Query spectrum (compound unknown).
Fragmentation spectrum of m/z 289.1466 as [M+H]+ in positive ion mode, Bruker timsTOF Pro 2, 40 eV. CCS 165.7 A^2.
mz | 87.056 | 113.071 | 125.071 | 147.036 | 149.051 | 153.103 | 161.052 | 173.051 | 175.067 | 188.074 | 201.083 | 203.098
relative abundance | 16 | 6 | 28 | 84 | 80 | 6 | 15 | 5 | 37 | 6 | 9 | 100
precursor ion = C15H18FN4O+
formula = C15H17FN4O
smiles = N#Cc1ccc(N2CCC(N3CCNC3=O)CC2)c(F)c1
